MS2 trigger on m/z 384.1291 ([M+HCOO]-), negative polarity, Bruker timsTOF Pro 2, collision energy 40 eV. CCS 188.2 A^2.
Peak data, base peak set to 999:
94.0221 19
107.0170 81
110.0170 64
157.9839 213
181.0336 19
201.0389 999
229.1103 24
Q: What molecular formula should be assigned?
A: C17H22FNO3S
Q: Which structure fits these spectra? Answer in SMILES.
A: CC(C)S(=O)(=O)c1ccc(F)c(C(=O)NCC2CC=CCC2)c1
